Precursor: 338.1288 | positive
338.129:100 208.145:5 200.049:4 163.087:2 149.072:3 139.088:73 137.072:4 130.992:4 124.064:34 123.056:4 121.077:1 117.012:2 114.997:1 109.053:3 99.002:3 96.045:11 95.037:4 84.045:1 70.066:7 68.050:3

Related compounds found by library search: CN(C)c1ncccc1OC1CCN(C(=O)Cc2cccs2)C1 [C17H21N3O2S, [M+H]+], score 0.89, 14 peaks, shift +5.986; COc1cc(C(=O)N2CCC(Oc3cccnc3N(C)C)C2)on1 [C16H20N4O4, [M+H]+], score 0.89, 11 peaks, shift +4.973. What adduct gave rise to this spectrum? [M+H]+. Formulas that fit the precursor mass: C14H19N5O3S (+2.0 ppm), C17H15F4N3 (+3.9 ppm), C14H16FN5O4 (+8.6 ppm), C19H19N3OS (-10.0 ppm); 63 CHNOPSFCl formulas within 10 ppm. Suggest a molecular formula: C14H19N5O3S. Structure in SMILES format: CN(C)c1ncccc1OC1CCN(S(=O)(=O)c2c[nH]cn2)C1. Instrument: Bruker timsTOF Pro 2. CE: 20/40/60 eV combined. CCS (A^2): 170.3.
